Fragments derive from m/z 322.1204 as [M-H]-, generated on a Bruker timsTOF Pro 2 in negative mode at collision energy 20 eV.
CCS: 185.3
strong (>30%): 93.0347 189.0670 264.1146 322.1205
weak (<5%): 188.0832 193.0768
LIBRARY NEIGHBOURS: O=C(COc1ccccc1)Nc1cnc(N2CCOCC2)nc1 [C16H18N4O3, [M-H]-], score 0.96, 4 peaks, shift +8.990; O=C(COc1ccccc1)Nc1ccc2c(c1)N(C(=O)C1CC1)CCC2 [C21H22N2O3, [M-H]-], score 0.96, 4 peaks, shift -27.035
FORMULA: C18H17N3O3
FRAGMENTS: 264.1146 C16H14N3O-; 93.0347 C6H5O-
SMILES: CCc1nnc(-c2cccc(NC(=O)COc3ccccc3)c2)o1
NAME: N-[3-(5-ethyl-1,3,4-oxadiazol-2-yl)phenyl]-2-phenoxyacetamide
